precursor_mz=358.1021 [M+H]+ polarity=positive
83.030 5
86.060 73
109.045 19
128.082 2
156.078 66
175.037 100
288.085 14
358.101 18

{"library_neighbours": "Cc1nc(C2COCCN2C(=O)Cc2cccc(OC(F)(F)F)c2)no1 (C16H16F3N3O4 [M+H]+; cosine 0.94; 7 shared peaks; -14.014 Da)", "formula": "C15H14F3N3O4", "fragments": "288.085 C13H13F3NO3+; 175.037 C8H6F3O+; 86.060 C4H8NO+", "smiles": "O=C(Cc1cccc(OC(F)(F)F)c1)N1CCOCC1c1ncon1", "instrument": "Bruker timsTOF Pro 2", "collision_energy": "stepped 20/40/60 eV", "ccs": "176.2"}
